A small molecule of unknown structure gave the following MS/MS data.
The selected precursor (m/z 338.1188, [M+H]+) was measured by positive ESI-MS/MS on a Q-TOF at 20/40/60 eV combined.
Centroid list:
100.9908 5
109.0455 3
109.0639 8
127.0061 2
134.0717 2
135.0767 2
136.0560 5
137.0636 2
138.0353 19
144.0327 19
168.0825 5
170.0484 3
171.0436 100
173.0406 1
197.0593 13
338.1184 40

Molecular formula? C15H17ClFN5O
Common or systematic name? 5-chloro-6-[4-(4-fluoro-2-methoxyphenyl)piperazin-1-yl]pyrimidin-4-amine
Give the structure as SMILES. c1nc(N)c(Cl)c(N2CCN(c3ccc(F)cc3OC)CC2)n1
